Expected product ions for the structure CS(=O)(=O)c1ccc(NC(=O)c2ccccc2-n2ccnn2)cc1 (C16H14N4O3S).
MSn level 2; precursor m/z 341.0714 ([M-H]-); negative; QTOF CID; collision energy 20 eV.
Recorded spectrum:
(170.028 | 11)
(194.028 | 3)
(234.080 | 84)
(250.075 | 12)
(313.065 | 100)
(341.072 | 36)
CCS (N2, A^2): 181.2
